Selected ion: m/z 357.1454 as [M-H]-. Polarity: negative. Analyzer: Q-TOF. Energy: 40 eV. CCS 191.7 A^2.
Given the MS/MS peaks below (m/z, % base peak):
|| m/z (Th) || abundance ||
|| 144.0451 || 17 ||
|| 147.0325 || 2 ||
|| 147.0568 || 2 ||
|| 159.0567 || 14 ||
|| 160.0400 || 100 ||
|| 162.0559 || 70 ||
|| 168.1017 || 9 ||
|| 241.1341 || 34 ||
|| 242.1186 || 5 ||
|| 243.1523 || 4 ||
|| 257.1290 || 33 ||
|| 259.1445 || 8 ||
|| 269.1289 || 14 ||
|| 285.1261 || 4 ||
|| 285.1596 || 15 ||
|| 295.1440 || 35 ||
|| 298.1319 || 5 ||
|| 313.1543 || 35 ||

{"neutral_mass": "358.1529", "precursor_ion": "C19H21N2O5-", "fragments": "313.1543 C18H21N2O3-; 295.1440 C18H19N2O2-; 285.1596 C17H21N2O2-; 257.1290 C15H17N2O2-; 241.1341 C15H17N2O-; 162.0559 C9H8NO2-; 160.0400 C9H6NO2-; 144.0451 C9H6NO-", "formula": "C19H22N2O5", "smiles": "CC1Oc2c(cccc2C(=O)N2C(C(=O)O)CC3CCCCC32)NC1=O"}
